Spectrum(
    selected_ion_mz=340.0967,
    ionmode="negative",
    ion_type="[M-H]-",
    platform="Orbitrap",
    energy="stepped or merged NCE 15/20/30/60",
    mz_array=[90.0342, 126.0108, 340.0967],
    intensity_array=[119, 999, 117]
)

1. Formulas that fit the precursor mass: C12H21FNO7P (0.0 ppm), C17H16ClN5O (-1.1 ppm), C11H17F2N3O7 (+1.5 ppm); 36 CHNOPSFCl formulas within 5 ppm
2. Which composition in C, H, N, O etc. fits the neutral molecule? C17H16ClN5O
3. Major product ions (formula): 90.0342 C6H4N-
4. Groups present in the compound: urea; benzene ring; pyridine; pyrazole; aryl chloride
5. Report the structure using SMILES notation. Cn1nc(-c2ccccn2)cc1CNC(=O)Nc1ccccc1Cl
